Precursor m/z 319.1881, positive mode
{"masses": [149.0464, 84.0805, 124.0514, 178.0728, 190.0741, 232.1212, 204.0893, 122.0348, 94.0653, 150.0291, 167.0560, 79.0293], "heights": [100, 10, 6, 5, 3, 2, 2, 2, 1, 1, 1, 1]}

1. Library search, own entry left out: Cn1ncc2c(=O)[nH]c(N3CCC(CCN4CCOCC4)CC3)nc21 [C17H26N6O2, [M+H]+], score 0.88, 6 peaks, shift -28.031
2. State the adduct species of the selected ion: [M+H]+
3. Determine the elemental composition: C15H22N6O2
4. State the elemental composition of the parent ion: C15H23N6O2+
5. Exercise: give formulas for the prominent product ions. 178.0728 C7H8N5O+, 149.0464 C6H5N4O+, 84.0805 C5H10N+
6. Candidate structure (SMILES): CCCNC(=O)C1CCCN(c2nc3c(cnn3C)c(=O)[nH]2)C1
7. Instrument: Bruker timsTOF Pro 2
8. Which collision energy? 60 eV
9. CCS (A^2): 174.9
